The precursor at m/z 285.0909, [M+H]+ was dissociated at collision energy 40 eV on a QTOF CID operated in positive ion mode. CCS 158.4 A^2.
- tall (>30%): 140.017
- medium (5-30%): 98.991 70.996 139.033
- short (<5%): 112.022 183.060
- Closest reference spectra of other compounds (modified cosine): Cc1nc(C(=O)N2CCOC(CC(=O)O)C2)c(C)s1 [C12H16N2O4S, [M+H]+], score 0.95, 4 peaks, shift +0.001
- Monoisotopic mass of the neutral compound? 284.0831
- Proposed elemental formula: C12H16N2O4S
- Canonical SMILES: Cc1nc(C(=O)N2CCOCC2CC(=O)O)c(C)s1
